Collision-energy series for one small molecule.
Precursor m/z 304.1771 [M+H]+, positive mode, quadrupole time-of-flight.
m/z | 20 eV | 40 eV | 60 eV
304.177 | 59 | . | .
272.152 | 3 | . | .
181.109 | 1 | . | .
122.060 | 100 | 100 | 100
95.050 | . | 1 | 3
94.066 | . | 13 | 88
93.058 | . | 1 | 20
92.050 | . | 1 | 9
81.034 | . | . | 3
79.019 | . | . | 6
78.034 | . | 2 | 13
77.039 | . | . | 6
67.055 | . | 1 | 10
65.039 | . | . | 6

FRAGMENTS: 122.060 C7H8NO+; 94.066 C6H8N+; 93.058 C6H7N+; 78.034 C5H4N+
FORMULA: C15H21N5O2
SMILES: CCn1cnnc1C1CN(Cc2ccc(OC)nc2)CCO1
